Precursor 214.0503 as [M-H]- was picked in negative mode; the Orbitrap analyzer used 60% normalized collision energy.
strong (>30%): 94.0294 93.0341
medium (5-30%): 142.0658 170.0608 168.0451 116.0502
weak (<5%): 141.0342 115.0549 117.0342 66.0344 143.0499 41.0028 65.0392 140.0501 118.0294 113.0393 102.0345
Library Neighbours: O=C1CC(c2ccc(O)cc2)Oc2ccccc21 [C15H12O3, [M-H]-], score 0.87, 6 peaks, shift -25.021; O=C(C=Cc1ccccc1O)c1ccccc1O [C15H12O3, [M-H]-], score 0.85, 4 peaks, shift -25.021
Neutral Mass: 215.0582
Formula: C12H9NO3
Precursor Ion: C12H8NO3-
Neutral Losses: CO2 (carbon dioxide) to 170.0608; CH2O2 (formic acid (or H2O + CO)) to 168.0451
Groups: carboxylic acid; benzene ring; pyridine
Smiles: O=C(O)c1ccncc1Oc1ccccc1
Name: 3-phenoxypyridine-4-carboxylic acid
